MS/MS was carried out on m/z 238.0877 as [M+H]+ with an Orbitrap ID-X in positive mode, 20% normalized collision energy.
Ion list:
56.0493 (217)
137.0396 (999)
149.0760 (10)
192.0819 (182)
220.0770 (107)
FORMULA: C12H12FNO3
GROUPS: carboxylic acid, amide, benzene ring, aryl fluoride
SMILES: Cc1cc(F)cc(C(=O)NC2(C(=O)O)CC2)c1
